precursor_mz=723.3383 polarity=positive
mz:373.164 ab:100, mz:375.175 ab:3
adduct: [2M+Na]+
formula: C20H22N4O2
precursor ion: C40H44N8NaO4+
fragments: 373.164 C20H22N4NaO2+
instrument: Bruker timsTOF Pro 2
collision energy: 40 eV
ccs: 254.8
